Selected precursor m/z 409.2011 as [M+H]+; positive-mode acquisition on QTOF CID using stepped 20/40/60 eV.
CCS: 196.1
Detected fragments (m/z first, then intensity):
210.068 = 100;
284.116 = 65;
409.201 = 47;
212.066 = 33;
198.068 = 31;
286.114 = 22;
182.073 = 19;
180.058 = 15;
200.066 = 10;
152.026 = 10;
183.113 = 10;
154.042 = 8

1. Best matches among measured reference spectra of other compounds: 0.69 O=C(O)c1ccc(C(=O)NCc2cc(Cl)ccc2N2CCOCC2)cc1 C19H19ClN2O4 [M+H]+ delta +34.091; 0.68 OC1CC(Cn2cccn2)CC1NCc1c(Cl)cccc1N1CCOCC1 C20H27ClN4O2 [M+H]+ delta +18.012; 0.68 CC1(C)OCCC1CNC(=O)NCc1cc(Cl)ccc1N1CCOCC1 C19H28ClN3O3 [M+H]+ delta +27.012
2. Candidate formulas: C20H29ClN4O3 (+2.5 ppm), C13H31F2N4O6P (-2.7 ppm), C19H33ClO7 (+5.7 ppm), C29H28S (+6.5 ppm), C19H34Cl2F4 (-8.7 ppm); 109 CHNOPSFCl formulas within 10 ppm
3. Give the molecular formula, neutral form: C20H29ClN4O3
4. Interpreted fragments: 284.116 C13H19ClN3O2+; 210.068 C11H13ClNO+; 198.068 C10H13ClNO+; 182.073 C10H13ClN+; 180.058 C10H11ClN+
5. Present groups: amide; aniline nitrogen; urea; benzene ring; morpholine; aryl chloride
6. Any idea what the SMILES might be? O=C(CNC(=O)NCC1CCCC1)NCc1cc(Cl)ccc1N1CCOCC1
